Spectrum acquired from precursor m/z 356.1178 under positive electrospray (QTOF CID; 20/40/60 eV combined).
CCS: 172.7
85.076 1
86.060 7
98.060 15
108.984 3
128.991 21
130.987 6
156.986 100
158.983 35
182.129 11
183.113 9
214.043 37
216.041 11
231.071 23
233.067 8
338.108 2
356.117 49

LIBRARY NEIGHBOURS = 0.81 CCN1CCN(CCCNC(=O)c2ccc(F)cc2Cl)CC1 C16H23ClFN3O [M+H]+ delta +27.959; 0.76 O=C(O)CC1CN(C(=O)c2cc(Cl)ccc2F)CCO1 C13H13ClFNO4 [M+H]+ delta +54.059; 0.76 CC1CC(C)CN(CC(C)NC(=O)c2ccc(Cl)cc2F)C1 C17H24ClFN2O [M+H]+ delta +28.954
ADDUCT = [M+H]+
FORMULA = C16H19ClFN3O3
GROUPS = amide; lactam; benzene ring; aryl fluoride; aryl chloride
SMILES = CC(CNC(=O)C1CCCC(=O)N1)NC(=O)c1ccc(F)cc1Cl
